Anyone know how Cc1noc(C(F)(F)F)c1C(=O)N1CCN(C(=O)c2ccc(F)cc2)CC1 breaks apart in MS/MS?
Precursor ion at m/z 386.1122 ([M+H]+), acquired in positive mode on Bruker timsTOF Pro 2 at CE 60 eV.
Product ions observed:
Ion m/z = 128.0151 123.0244 95.0294 75.0233 74.0155
Relative = 0.096 0.849 1.000 0.091 0.066
Collision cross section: 186.5
